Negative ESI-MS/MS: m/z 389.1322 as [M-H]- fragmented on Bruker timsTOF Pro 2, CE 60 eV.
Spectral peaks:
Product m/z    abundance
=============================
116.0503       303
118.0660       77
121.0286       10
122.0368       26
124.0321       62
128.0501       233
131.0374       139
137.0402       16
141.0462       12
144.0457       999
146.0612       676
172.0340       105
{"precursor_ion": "C20H19F2N2O4-", "fragments": "172.0340 C8H6F2O2-; 146.0612 C9H8NO-; 144.0457 C9H6NO-; 131.0374 C8H5NO-; 128.0501 C9H6N-; 124.0321 C10H4-; 118.0660 C8H8N-; 116.0503 C8H6N-", "formula": "C20H20F2N2O4", "groups": "amide; lactam; methoxy; benzene ring", "smiles": "COc1ccc(CCNC(=O)C2CC(=O)Nc3ccccc32)cc1OC(F)F"}
